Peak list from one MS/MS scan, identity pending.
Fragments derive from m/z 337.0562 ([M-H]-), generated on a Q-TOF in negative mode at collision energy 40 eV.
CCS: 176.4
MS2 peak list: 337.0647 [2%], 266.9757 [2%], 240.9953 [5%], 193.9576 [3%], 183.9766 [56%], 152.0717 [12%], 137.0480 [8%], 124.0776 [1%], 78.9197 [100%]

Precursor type [M-H]-; M(neutral) = 337.0562 + 1.0073 = 338.0635 Da.
Elemental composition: C15H19BrN2O2, +1.4 ppm, RDBE 7.
MS2 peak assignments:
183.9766 C7H7BrN-, loss of C8H11NO2
152.0717 C8H10NO2-, loss of C7H8BrN
137.0480 C7H7NO2-, loss of C8H11BrN
78.9197 Br-, loss of C15H18N2O2; bromide
So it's C=CC(C)(C)C(=O)NCC(=O)Nc1ccc(Br)cc1C, which fits C15H19BrN2O2.
